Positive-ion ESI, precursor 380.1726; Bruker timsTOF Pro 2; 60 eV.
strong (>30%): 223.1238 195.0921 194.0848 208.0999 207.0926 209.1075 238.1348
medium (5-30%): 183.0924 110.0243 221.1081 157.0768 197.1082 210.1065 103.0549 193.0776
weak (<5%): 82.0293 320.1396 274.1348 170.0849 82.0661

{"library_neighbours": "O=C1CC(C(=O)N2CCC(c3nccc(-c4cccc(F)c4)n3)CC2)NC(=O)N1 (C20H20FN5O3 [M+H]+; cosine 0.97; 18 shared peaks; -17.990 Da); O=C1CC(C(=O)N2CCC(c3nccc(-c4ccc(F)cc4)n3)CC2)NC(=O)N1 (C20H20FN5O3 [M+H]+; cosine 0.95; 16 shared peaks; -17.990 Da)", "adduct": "[M+H]+", "formula": "C20H21N5O3", "rdbe": "13", "groups": "amide; imide; urea; benzene ring; piperidine; pyrimidine", "smiles": "O=C1CC(C(=O)N2CCC(c3nccc(-c4ccccc4)n3)CC2)NC(=O)N1"}
